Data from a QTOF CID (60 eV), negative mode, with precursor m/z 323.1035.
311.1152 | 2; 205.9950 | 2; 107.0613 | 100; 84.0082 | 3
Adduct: [M+Cl]-
Neutral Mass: 288.1335
Formula: C13H16N6O2
Rdbe: 9
Groups: alcohol, urea, pyridine, pyrrolidine
Smiles: Cc1ccc(NC(=O)N2CC(O)C(n3ccnn3)C2)cn1
